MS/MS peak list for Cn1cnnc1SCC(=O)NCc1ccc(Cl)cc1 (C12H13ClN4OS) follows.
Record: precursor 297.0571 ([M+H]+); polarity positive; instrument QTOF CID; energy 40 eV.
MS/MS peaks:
84.056 4 C3H6N3+
89.038 4 C7H5+
125.016 100 C7H6Cl+
128.028 44 C4H6N3S+
156.023 33 C5H6N3OS+
CCS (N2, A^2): 170.4
